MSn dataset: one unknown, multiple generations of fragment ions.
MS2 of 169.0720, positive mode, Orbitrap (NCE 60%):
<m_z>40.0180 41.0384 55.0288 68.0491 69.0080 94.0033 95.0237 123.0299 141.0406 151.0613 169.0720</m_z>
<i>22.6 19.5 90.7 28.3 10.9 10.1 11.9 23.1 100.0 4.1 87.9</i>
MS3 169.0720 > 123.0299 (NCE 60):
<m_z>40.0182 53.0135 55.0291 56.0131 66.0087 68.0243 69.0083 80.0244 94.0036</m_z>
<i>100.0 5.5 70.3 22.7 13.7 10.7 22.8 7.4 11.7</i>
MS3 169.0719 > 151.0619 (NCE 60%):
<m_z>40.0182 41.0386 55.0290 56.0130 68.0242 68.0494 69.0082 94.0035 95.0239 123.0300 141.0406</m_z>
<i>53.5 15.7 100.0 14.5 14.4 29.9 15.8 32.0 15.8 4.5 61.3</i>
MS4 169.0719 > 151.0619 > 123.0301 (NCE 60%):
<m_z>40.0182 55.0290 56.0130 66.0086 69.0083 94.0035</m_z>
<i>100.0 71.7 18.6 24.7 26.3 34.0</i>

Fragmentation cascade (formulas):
C6H9N4O2+ -(C2H6O)-> C4H3N4O+
C6H9N4O2+ -(H2O)-> C6H7N4O+ -(C2H4)-> C4H3N4O+
How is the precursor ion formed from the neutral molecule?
[M+H]+
State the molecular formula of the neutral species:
C6H8N4O2
Compound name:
4H,5H,6H,7H-[1,2,4]triazolo[1,5-a]pyrimidine-2-carboxylic acid
Assigned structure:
O=C(O)C1=NC2=NCCCN2N1
